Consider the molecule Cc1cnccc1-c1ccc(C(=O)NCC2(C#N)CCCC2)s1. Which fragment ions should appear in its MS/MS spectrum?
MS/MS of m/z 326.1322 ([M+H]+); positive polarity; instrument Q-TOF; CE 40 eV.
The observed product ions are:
118.066	13
130.065	3
174.038	5
175.045	100
203.041	9
204.072	3
231.059	7
326.132	47
CCS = 190.8
